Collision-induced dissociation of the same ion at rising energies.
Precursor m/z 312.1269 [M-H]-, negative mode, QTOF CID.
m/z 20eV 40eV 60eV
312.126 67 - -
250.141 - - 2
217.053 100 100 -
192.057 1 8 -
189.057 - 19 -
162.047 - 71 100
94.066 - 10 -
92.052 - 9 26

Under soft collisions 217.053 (C10H6FN4O-) leads; under hard collisions 162.047 (C8H5FN3-) leads.
1. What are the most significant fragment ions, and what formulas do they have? 217.053 C10H6FN4O-; 189.057 C9H6FN4-; 162.047 C8H5FN3-; 94.066 C6H8N-
2. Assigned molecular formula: C16H16FN5O
3. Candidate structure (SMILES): [nH]1nc(-c2ccc(F)cc2)nc1CNC(=O)C1(C#N)CCCC1
